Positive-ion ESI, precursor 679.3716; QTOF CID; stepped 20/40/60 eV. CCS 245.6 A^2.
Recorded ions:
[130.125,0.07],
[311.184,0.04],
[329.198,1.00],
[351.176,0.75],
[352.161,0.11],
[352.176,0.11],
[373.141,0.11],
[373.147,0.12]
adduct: [2M+Na]+
formula: C18H24N4O2
fragments: 311.184 C16H24N4NaO+
rdbe: 9
smiles: CCC1(CO)CCCN1C(=O)Nc1cn(C)nc1-c1ccccc1
